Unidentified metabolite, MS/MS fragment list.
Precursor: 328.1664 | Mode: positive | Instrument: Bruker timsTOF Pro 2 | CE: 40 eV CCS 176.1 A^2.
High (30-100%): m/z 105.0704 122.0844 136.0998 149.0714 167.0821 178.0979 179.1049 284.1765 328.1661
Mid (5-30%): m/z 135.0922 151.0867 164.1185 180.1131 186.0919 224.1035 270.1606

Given [M+H]+, one obtains M = 328.1664 - 1.0073 = 327.1591 Da.
With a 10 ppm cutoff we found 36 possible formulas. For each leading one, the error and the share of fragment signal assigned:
C15H22FN3O4 -1.0 ppm, 99%
C18H21N3O3 +2.5 ppm, 100%
C13H22ClN7O +5.2 ppm, 90%
C12H22N7O2P +5.7 ppm, 100%
C11H18FN9O2 +7.3 ppm, 100%
Parsimony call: C18H21N3O3 (+2.5 ppm, RDBE 10) beats C12H22N7O2P, which covers the fragments equally but needs more heteroatom kinds.
Main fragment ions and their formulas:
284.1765 C17H22N3O+, loss of carbon dioxide (CO2)
270.1606 C16H20N3O+, loss of C2H2O2
224.1035 C10H14N3O3+, loss of C8H8
180.1131 C9H14N3O+, loss of C9H8O2
178.0979 C9H12N3O+, loss of C9H10O2
164.1185 C9H14N3+, loss of C9H8O3
149.0714 C8H9N2O+, loss of C10H13NO2
122.0844 C7H10N2+, loss of C11H12NO3
105.0704 C8H9+, loss of C10H13N3O3
Note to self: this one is O=C(O)CN(CCc1ccccc1)C(=O)c1cnc2n1CCCC2, C18H21N3O3.
